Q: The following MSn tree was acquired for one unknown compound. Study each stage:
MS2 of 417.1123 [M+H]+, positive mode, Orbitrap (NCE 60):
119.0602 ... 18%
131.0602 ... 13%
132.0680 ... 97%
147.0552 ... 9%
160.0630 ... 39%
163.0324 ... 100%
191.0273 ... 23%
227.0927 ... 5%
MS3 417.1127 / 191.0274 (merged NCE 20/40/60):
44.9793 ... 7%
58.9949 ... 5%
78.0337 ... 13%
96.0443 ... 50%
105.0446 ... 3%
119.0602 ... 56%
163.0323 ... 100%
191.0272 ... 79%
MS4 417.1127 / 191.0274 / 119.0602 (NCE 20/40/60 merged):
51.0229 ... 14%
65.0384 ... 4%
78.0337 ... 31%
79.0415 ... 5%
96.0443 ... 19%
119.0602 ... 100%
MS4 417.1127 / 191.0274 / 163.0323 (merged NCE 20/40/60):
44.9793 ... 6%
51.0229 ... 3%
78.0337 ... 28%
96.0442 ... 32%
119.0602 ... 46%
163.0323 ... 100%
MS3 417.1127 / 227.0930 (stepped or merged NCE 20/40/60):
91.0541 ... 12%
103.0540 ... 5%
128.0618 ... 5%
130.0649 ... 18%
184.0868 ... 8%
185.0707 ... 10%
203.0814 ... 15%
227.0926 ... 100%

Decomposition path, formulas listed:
C21H17N6O2S+, minus C12H10N4O gives C9H7N2OS+, minus C2OS gives C7H7N2+
C21H17N6O2S+, minus C12H10N4O gives C9H7N2OS+, minus CO gives C8H7N2S+
C21H17N6O2S+, minus C9H6N2OS gives C12H11N4O+
{"formula": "C21H16N6O2S", "smiles": "Cc1ccc(-c2cc3c(=O)[nH]nc(SCc4cc(=O)n5ccccc5n4)n3n2)cc1"}
